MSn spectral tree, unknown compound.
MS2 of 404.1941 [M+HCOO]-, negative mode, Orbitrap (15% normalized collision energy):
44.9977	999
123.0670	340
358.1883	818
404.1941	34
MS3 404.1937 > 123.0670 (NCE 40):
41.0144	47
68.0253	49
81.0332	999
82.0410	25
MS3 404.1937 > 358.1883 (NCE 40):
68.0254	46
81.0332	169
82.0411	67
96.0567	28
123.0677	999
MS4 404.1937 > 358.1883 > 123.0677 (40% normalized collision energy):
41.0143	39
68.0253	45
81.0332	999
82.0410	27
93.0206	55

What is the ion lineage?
C19H26N5O5- -(C14H19NO5)-> C5H7N4-
C19H26N5O5- -(CH2O2)-> C18H24N5O3- -(C13H17NO3)-> C5H7N4-
Formula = C18H25N5O3
Smiles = n1ncn2c1CN(C(=O)NCC(C)Cc1ccc(OC)c(OC)c1)CC2
